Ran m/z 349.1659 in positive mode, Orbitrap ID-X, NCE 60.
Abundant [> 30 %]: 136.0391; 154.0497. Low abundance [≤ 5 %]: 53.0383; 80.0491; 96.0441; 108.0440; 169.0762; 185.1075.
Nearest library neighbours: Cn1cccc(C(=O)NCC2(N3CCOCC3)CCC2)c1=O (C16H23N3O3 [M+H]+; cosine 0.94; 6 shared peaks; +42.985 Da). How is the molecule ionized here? [M+H]+. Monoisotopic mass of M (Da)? 348.1586. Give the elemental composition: C20H20N4O2. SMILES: Cn1cccc(C(=O)N2CC(n3c(C4CC4)nc4ccccc43)C2)c1=O.
